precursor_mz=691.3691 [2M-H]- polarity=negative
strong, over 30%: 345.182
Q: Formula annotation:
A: C19H26N2O4
Q: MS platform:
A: Bruker timsTOF Pro 2
Q: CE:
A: 20 eV
Q: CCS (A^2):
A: 261.9
